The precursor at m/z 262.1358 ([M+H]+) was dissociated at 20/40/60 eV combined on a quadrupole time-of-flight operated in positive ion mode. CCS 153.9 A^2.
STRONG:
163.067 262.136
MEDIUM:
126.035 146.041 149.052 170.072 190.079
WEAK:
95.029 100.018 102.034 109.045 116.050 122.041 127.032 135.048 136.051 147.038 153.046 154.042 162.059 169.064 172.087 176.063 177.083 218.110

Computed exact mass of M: 261.1277. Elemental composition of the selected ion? C14H17FN3O+. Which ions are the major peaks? 190.079 C10H9FN3+; 149.052 C8H6FN2+; 147.038 C8H4FN2+; 109.045 C7H6F+. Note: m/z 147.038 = C8H4FN2+. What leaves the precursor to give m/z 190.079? C4H8O. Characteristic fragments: 109.045 = fluorobenzyl. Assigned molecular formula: C14H16FN3O. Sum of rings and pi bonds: 8. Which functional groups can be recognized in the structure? aniline nitrogen; benzene ring; morpholine; pyrimidine; aryl fluoride. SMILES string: C1(C)(C)CN(c2ncnc3cccc(F)c23)CCO1.
